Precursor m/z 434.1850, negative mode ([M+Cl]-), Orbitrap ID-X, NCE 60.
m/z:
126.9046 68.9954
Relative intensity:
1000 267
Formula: C22H29N3O4
